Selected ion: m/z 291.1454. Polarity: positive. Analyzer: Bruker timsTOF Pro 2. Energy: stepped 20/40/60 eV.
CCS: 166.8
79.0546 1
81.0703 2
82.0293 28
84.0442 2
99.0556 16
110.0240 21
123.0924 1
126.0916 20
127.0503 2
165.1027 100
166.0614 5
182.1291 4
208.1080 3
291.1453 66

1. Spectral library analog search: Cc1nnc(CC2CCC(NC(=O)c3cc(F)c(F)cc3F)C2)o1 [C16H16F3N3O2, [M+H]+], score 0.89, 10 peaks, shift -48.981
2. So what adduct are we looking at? [M+H]+
3. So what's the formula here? C14H18N4O3
4. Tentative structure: C1C(Cc2nnc(C)o2)CCC1NC(=O)c1conc1C
5. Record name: 3-methyl-N-[(1S,3R)-3-[(5-methyl-1,3,4-oxadiazol-2-yl)methyl]cyclopentyl]-1,2-oxazole-4-carboxamide
